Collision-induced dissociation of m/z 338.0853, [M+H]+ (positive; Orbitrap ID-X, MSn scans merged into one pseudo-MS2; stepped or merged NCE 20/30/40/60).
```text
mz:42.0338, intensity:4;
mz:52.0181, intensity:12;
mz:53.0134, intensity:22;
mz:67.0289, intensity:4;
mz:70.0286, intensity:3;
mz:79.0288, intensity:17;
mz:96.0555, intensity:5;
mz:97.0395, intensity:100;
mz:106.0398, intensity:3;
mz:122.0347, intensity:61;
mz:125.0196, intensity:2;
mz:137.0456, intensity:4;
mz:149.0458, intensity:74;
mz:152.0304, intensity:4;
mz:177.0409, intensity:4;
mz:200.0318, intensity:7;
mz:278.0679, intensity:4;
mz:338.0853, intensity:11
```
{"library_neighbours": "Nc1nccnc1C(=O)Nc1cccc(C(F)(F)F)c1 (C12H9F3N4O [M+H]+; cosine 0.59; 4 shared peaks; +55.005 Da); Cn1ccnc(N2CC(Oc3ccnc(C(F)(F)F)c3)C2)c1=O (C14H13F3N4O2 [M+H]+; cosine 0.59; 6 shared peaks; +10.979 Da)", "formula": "C14H10F3N5O2", "rdbe": "11", "smiles": "O=C(Cn1nc2ncccn2c1=O)Nc1ccccc1C(F)(F)F"}
